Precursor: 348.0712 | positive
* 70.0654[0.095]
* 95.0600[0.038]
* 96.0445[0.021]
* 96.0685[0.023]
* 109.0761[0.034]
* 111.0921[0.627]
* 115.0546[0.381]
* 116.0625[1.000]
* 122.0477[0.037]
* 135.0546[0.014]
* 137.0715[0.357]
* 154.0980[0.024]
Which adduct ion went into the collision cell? [M+H]+. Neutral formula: C16H18BrN3O. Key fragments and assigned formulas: 137.0715 C7H9N2O+; 122.0477 C6H6N2O+; 116.0625 C9H8+; 115.0546 C9H7+; 111.0921 C6H11N2+; 109.0761 C6H9N2+; 95.0600 C5H7N2+. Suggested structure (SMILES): Cc1nn(C)c(C)c1C(=O)NC1CCc2c(Br)cccc21. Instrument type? Bruker timsTOF Pro 2. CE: 60 eV. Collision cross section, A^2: 181.6.
